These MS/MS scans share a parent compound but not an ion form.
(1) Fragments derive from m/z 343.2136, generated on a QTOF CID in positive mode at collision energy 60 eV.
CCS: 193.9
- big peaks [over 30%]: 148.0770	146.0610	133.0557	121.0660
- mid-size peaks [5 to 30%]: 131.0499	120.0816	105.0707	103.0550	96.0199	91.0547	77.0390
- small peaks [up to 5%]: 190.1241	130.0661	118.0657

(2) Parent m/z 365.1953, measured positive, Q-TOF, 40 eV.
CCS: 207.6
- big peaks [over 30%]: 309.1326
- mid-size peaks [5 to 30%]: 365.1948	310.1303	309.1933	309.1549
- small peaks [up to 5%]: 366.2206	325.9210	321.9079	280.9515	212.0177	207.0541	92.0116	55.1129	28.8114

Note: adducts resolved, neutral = 342.2063 from 343.2136 as [M+H]+, 342.2061 from 365.1953 as [M+Na]+.
1. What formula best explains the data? C19H26N4O2
2. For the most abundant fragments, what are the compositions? from the [M+Na]+ precursor, 309.1326 C15H18N4NaO2+; 92.0116 C3H3NNaO+
3. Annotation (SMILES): CCCOc1ccc2c(c1)CCN(C(=O)c1cn(C(C)(C)C)nn1)C2
